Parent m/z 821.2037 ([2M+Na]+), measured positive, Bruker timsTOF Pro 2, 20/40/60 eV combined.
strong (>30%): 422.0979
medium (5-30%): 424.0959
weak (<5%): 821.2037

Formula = C20H21N3O2S2
